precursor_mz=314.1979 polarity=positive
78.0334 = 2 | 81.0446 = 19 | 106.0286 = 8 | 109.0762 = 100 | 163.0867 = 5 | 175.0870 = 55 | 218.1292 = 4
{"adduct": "[M+H]+", "neutral_mass": "313.1903", "formula": "C17H23N5O", "fragments": "175.0870 C10H11N2O+, 109.0762 C6H9N2+, 81.0446 C4H5N2+", "smiles": "c1(CN2CCCN(C(=O)c3ccncc3)CC2)nccn1CC", "name": "1-[(1-ethyl-1H-imidazol-2-yl)methyl]-4-(pyridine-4-carbonyl)-1,4-diazepane", "instrument": "Bruker timsTOF Pro 2", "collision_energy": "40 eV", "ccs": "174.5"}
